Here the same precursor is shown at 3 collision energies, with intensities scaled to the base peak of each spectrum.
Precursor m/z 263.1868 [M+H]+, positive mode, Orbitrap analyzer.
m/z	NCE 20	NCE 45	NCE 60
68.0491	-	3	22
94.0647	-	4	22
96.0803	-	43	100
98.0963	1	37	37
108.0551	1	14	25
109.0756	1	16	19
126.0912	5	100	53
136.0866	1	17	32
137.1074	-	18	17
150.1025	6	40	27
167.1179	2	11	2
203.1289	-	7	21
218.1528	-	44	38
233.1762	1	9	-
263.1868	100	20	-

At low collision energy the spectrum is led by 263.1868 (C14H23N4O+); at high energy, 96.0803 (C6H10N+) takes over.
Main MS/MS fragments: 203.1289 C11H15N4+; 167.1179 C9H15N2O+; 150.1025 C8H12N3+; 137.1074 C8H13N2+; 136.0866 C7H10N3+; 126.0912 C7H12NO+; 109.0756 C6H9N2+; 108.0551 C5H6N3+
Assigned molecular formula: C14H22N4O
Structure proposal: C1C(C)N(c2ccc(N)nc2)C(C)CN1C1COC1
